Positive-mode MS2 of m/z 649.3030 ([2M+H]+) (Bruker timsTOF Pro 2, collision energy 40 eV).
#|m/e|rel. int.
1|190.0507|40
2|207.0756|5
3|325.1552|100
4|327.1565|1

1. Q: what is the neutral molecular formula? C19H20N2O3
2. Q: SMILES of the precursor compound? CC(CNC(=O)c1ccc2c(c1)C(=O)NCCO2)c1ccccc1
3. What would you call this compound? 5-oxo-N-(2-phenylpropyl)-2,3,4,5-tetrahydro-1,4-benzoxazepine-7-carboxamide
